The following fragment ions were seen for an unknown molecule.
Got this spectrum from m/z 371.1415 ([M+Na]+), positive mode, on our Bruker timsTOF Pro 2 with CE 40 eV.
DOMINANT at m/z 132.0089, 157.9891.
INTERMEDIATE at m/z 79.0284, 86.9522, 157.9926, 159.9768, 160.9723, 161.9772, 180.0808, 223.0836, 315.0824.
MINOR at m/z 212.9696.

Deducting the [M+Na]+ adduct from the precursor gives 371.1415 - 22.9892 = 348.1523 Da.
65 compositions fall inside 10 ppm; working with C18H24N2O3S (+4.4 ppm; RDBE 8).
Interpreting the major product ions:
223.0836 C12H12N2NaO+, loss of C6H12O2S
157.9891 C3H5NNaO3S+, loss of C15H19N
132.0089 C2H7NNaO2S+, loss of C16H17NO
86.9522 NaO2S+, loss of C18H24N2O
79.0284 C4H3N2+, loss of C14H21NaO3S
Fragment-to-structure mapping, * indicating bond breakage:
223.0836 *NC(=O)NCc1ccc2ccccc2c1
157.9891 *C(=O)NCCS(*)(=O)=O
132.0089 *NCCS(*)(=O)=O
Candidate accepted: CC(C)(C)S(=O)(=O)CCNC(=O)NCc1ccc2ccccc2c1, C18H24N2O3S.
